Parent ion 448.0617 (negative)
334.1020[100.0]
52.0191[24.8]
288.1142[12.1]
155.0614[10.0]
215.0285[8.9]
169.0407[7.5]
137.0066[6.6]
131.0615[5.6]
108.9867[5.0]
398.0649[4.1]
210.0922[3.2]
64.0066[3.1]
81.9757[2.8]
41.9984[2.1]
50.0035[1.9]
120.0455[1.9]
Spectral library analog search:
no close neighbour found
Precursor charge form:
[M-H]-
State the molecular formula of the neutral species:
C20H17F2N3O3S2
Annotated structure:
Cc1ccc(-n2nc3c(c2NC(=O)c2ccccc2S(=O)(=O)C(F)F)CSC3)cc1
Instrument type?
Orbitrap ID-X, MSn scans merged into one pseudo-MS2
Energy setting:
NCE 20/30/40/60 merged
